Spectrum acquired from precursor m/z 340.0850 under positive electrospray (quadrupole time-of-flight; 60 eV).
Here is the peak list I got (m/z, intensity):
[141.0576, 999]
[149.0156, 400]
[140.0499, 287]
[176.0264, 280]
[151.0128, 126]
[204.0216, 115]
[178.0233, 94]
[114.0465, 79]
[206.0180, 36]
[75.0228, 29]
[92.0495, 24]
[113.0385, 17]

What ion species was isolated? [M+H]+. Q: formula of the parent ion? C18H15ClN3O2+. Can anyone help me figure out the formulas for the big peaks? 204.0216 C11H7ClNO+, 176.0264 C10H7ClN+, 141.0576 C10H7N+, 140.0499 C10H6N+. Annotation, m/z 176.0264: C10H7ClN+. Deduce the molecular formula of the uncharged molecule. C18H14ClN3O2. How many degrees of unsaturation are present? 13. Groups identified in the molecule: amide; benzene ring; pyridine; aryl chloride. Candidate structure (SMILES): Cc1ccc2cc(Cl)cc(C(=O)Nc3cccc(C(N)=O)c3)c2n1. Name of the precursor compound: N-(3-carbamoylphenyl)-6-chloro-2-methylquinoline-8-carboxamide.
